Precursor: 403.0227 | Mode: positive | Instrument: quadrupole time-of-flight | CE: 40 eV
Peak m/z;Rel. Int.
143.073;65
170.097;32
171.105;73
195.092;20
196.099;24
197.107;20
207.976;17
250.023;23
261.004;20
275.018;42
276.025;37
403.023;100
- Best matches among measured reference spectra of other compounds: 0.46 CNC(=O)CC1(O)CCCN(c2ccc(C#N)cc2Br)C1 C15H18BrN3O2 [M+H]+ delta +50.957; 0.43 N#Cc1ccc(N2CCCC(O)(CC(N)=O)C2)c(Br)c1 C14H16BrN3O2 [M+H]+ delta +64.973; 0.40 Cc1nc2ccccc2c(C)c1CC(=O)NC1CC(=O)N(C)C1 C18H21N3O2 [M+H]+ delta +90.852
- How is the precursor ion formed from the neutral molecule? [M+H]+
- Molecular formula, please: C17H15BrN4OS
- Loss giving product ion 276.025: C2H10BrN
- Functional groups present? aniline nitrogen; benzene ring; pyrimidine; aryl bromide
- Resolved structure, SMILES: c1(=O)ccnc2sc(N3c4ccc(Br)cc4C4CCCCC43)nn12
- Substance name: 2-[(4aS,9aS)-6-bromo-2,3,4,4a,9,9a-hexahydro-1H-carbazol-9-yl]-5H-[1,3,4]thiadiazolo[3,2-a]pyrimidin-5-one
